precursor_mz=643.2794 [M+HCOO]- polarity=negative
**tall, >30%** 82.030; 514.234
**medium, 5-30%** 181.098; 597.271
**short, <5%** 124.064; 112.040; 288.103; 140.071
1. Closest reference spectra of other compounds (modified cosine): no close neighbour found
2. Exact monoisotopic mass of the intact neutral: 598.2803
3. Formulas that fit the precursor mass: C29H39ClF4N6O (+0.3 ppm), C31H39FN4O7 (+1.5 ppm), C33H44FN2O3PS (+3.0 ppm), C30H34F4N8O (+3.4 ppm), C30H40FN6O4P (-3.5 ppm); 256 CHNOPSFCl formulas within 5 ppm
4. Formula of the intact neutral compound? C31H39FN4O7
5. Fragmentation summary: 597.271 C31H38FN4O7-; 181.098 C9H13N2O2-; 82.030 C4H4NO-
6. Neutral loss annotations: CH2O2 (formic acid from the adduct) to 597.271
7. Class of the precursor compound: Carboxylic acid derivatives
8. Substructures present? ester; amide; lactam; ketone; benzene ring; aryl fluoride
9. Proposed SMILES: CCOC(=O)C=CC(CC1CCNC1=O)NC(=O)C(CC(=O)C(NC(=O)c1cc(C)on1)C(C)C)Cc1ccc(F)cc1
10. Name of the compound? Rupintrivir
11. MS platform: Orbitrap ID-X
12. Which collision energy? NCE 15/20/60 merged
